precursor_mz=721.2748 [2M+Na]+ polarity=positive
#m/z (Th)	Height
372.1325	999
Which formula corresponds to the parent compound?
C20H19N3O3
PRECURSOR_FORMULA:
C40H38N6NaO6+
Key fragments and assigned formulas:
372.1325 C20H19N3NaO3+
Which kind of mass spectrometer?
Bruker timsTOF Pro 2
CE:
20 eV
CCS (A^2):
248.9
